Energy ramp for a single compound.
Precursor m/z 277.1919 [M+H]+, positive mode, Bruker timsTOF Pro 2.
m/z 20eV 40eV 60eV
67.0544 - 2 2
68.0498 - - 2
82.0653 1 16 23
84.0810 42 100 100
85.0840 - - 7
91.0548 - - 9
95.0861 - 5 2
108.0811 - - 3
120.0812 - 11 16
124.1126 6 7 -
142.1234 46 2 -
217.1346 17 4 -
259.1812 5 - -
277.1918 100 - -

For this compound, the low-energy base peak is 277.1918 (C16H25N2O2+) and the high-energy base peak is 84.0810 (C5H10N+).
FRAGMENTS	217.1346 C13H17N2O+; 142.1234 C8H16NO+; 120.0812 C8H10N+; 84.0810 C5H10N+; 82.0653 C5H8N+
FORMULA	C16H24N2O2
SMILES	Cc1ccccc1NC(=O)CN1CCCC1CC(C)O
